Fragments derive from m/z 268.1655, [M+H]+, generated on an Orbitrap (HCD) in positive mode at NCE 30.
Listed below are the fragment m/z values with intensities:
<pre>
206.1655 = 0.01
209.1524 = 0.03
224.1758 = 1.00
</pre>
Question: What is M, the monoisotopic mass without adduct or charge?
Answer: 267.1583
Question: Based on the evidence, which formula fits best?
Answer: C13H21N3O3
Question: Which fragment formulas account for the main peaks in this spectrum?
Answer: 224.1758 C12H22N3O+
Question: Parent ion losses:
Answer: CO2 (carbon dioxide) to 224.1758
Question: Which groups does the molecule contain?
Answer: carboxylic acid; alcohol; pyrimidine
Question: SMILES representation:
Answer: CCN(CCO)c1cc(C(C)(C)C)nc(C(=O)O)n1
